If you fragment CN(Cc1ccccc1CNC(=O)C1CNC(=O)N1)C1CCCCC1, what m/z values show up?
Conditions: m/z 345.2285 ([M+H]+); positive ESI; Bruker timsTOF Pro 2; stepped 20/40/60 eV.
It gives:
345.2305 [100]
203.0823 [39]
132.0815 [17]
120.0814 [17]
232.1089 [6]
85.0400 [6]
130.0658 [5]
105.0702 [5]
187.0874 [5]
263.1514 [4]
146.0607 [3]
118.0655 [3]
CCS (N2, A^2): 186.7
